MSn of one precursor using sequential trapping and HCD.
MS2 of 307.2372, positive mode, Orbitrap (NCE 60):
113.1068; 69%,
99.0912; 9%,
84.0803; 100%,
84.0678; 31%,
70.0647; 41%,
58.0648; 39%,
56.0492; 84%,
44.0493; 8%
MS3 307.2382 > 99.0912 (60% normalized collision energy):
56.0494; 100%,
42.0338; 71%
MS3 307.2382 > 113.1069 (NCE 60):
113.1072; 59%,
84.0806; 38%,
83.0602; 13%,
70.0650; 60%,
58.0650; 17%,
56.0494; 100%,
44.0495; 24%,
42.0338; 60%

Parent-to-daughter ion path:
C18H31N2O2+ -(C13H20O2)-> C5H11N2+
C18H31N2O2+ -(C12H18O2)-> C6H13N2+
Which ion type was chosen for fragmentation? [M+H]+. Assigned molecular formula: C18H30N2O2. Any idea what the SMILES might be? Cc1ccc(C(C)C)c(OCCOCCN2CCNCC2)c1.
